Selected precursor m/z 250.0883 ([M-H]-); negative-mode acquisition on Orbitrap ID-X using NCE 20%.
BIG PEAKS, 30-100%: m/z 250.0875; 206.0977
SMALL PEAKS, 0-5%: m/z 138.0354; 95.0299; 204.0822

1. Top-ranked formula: C13H14FNO3
2. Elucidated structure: O=C(O)C1CCN(C(=O)c2ccc(F)cc2)CC1
3. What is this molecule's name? 1-(4-fluorobenzoyl)piperidine-4-carboxylic acid
